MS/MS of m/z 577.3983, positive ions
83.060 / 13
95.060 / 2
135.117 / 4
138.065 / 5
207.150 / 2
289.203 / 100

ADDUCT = [2M+H]+
NEUTRAL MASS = 288.1950
FORMULA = C16H24N4O
SMILES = Cn1cc(CNC(=O)NC23CC4CC(CC(C4)C2)C3)cn1
INSTRUMENT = Bruker timsTOF Pro 2
COLLISION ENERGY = 20/40/60 eV combined
CCS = 249.8
